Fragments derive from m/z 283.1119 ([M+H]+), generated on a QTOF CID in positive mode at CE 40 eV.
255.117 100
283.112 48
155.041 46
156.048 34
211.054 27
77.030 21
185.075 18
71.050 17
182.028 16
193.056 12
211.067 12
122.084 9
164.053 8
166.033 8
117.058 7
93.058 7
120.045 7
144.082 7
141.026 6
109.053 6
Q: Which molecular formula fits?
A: C13H18N2O3S
Q: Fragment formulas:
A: 255.117 C12H19N2O2S+; 211.054 C9H11N2O2S+; 185.075 C8H13N2OS+; 156.048 C7H10NOS+; 155.041 C7H9NOS+
Q: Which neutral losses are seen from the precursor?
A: CO (carbon monoxide) to 255.117
Q: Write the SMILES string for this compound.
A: CN=S(C)(=O)c1cccc(NC(=O)C2CCCO2)c1
Q: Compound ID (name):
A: (2R)-N-{3-[methyl(methylimino)oxo-lambda6-sulfanyl]phenyl}oxolane-2-carboxamide
